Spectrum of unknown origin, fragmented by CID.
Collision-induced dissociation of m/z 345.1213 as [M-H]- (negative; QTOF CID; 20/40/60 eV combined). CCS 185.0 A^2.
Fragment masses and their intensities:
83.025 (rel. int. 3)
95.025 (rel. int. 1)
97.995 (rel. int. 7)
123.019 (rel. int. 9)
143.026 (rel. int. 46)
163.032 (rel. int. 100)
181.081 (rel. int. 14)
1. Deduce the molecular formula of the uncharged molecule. C14H20F2N4O2S
2. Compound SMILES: n1cc(C2CCCCC2)sc1NC(=O)NCC(=O)NCC(F)F
